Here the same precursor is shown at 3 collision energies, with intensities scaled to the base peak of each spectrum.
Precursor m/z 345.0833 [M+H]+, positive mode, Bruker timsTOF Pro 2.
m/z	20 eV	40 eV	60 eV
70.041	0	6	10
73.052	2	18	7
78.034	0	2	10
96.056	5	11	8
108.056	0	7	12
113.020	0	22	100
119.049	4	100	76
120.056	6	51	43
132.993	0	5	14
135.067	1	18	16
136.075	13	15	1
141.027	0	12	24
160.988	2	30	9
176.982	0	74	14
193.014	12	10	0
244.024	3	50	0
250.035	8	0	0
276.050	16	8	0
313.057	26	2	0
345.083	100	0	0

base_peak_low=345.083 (C13H15F2N4O3S+); base_peak_high=113.020 (C6H3F2+)
- Which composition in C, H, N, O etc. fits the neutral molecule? C13H14F2N4O3S
- Connectivity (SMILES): COC1CC(c2ncn[nH]2)N(S(=O)(=O)c2cccc(F)c2F)C1
